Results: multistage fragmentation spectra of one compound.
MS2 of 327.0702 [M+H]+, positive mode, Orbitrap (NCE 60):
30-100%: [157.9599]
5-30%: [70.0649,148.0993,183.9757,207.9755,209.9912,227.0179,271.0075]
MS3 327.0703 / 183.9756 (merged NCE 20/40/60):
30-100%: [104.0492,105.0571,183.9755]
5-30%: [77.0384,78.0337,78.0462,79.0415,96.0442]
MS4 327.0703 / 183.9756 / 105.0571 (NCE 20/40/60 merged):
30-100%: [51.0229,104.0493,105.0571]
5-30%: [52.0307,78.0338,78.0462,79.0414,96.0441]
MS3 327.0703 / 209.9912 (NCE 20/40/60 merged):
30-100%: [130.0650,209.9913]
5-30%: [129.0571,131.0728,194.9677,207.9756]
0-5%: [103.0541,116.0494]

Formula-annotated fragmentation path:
C14H20BrN2O2+, minus C7H13NO2 gives C7H7BrN+, minus Br gives C7H7N+
C14H20BrN2O2+, minus C5H11NO2 gives C9H9BrN+
FORMULA: C14H19BrN2O2
SMILES: CC(C)(C)OC(=O)N1CCCC1c1cncc(Br)c1
